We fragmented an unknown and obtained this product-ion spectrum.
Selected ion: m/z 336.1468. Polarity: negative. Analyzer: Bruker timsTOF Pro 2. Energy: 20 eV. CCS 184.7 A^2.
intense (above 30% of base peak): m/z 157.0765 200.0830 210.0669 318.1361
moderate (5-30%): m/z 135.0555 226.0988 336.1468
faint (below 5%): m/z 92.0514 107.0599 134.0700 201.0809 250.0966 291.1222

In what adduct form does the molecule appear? [M-H]-. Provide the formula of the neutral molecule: C18H19N5O2. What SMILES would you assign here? Cc1c(C(=O)NC2CC(O)C2n2cccn2)cnn1-c1ccccc1.
